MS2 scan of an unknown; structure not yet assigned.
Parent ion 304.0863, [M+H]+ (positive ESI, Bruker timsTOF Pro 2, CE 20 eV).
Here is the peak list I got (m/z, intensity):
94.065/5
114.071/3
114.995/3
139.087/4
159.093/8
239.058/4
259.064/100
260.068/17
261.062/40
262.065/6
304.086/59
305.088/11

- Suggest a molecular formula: C12H15ClFN3O3
- Structure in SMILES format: NC(=O)CN1CC(F)CC1CNC(=O)c1ccc(Cl)o1
